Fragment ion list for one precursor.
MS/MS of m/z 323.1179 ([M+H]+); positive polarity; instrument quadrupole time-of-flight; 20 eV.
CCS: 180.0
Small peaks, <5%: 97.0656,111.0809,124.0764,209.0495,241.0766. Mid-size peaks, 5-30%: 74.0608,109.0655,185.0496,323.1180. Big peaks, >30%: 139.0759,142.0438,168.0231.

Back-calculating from [M+H]+, 323.1179 - 1.0073 yields a neutral mass of 322.1106 Da.
61 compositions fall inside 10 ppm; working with C14H18N4O3S (+2.1 ppm; RDBE 8).
Product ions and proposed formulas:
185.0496 C6H9N4OS+, loss of C8H10O2
168.0231 C6H6N3OS+, loss of C8H13NO2
142.0438 C5H8N3S+, loss of C9H11NO3
139.0759 C8H11O2+, loss of C6H8N4OS
109.0655 C7H9O+, loss of C7H10N4O2S
Q: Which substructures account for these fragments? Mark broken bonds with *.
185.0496 *NC(=O)Nc1nnc(C2CC2)s1
168.0231 *C(=O)Nc1nnc(C2CC2)s1
142.0438 *Nc1nnc(C2CC2)s1
139.0759 *C(COC)c1ccc(C)o1
So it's o1c(C)ccc1C(COC)NC(=O)Nc1nnc(C2CC2)s1, which fits C14H18N4O3S.
